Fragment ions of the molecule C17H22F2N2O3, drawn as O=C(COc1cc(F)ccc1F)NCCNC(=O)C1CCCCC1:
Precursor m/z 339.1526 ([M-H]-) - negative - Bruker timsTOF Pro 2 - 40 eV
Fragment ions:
100.0402:52[C4H6NO2-] 110.0411:82 127.0769:659 128.0320:999 129.0158:153[C6H3F2O-] 166.0314:122[C8H5FNO2-] 171.0724:57 171.0760:62[C7H11N2O3-]
CCS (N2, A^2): 181.8
